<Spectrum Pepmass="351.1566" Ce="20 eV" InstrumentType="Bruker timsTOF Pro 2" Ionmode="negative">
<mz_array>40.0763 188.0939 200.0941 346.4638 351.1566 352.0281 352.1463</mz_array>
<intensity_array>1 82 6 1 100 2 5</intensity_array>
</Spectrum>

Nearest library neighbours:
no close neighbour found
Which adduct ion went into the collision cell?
[M-H]-
What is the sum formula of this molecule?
C18H20N6O2
Label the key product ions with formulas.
200.0941 C10H10N5-, 188.0939 C9H10N5-
Proper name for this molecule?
3-ethyl-5-[5-(4-methoxybenzoyl)-2H,4H,5H,6H,7H-pyrazolo[4,3-c]pyridin-7-yl]-4H-1,2,4-triazole
Write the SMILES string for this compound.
CCc1nc(C2CN(C(=O)c3ccc(OC)cc3)Cc3cn[nH]c32)n[nH]1
